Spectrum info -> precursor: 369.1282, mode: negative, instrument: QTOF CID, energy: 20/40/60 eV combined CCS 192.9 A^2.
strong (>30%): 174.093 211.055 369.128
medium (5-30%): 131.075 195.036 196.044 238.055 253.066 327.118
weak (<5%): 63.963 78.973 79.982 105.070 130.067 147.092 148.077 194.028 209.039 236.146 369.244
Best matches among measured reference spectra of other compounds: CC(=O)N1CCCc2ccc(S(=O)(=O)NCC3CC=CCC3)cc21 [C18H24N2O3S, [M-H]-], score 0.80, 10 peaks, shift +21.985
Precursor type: [M-H]-
Formula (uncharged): C20H22N2O3S
Suggested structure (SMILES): c1cc(S(=O)(=O)NCC2Cc3ccccc32)cc2c1CCCN2C(C)=O
Exam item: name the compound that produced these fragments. 1-acetyl-N-({bicyclo[4.2.0]octa-1,3,5-trien-7-yl}methyl)-1,2,3,4-tetrahydroquinoline-7-sulfonamide
